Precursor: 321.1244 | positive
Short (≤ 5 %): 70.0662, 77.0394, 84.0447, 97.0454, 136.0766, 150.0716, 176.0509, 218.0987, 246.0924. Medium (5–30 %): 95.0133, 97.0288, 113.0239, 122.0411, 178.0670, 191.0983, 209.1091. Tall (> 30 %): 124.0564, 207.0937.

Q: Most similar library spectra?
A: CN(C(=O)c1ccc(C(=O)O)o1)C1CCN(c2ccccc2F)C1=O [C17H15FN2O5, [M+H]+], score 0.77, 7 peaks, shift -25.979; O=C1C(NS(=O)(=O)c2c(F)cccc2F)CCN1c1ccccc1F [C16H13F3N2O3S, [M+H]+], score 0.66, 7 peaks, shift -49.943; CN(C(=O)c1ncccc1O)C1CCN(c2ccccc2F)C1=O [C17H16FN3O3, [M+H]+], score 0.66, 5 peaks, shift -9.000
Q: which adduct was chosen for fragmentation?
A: [M+H]+
Q: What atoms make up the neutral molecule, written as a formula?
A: C16H17FN2O4
Q: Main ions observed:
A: 209.1091 C11H14FN2O+; 207.0937 C11H12FN2O+; 191.0983 C11H12FN2+; 178.0670 C10H9FNO+; 150.0716 C9H9FN+; 124.0564 C7H7FN+; 122.0411 C7H5FN+; 97.0288 C5H5O2+
Q: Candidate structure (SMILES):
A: c1(N2CCC(N(C)C(=O)C3(C(=O)O)CC3)C2=O)ccccc1F
Q: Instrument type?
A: Bruker timsTOF Pro 2
Q: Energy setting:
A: 40 eV
Q: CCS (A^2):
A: 168.5
